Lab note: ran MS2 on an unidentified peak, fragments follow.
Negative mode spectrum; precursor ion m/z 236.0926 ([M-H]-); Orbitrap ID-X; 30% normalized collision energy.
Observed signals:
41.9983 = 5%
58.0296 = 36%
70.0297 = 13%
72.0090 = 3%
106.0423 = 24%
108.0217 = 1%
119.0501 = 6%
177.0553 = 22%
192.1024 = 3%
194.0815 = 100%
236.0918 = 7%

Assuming [M-H]-, what neutral mass results? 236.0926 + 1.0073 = 237.0999 Da.
5 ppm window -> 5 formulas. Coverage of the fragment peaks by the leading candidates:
C10H17F2NOS -0.1 ppm, 94%
C12H15NO4 -1.0 ppm, 100%
C7H16ClN5O2 +2.6 ppm, 100%
C6H16N5O3P +3.4 ppm, 100%
Tied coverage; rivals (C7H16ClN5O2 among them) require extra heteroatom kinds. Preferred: C12H15NO4, -1.0 ppm, RDBE 6.
With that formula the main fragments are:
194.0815 C10H12NO3-, loss of ketene (C2H2O)
177.0553 C10H9O3-, loss of C2H5NO
119.0501 C8H7O-, loss of C4H7NO3
106.0423 C7H6O-, loss of C5H8NO3
70.0297 C3H4NO-, loss of C9H10O3
58.0296 C2H4NO-, loss of C10H10O3
41.9983 CNO-, loss of C11H14O3; cyanate
What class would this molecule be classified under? Amino acids, peptides, and analogues
The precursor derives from 2-acetamido-3-(4-methoxyphenyl)propanoic Acid (C12H15NO4), SMILES O=C(C)NC(Cc1ccc(OC)cc1)C(=O)O.
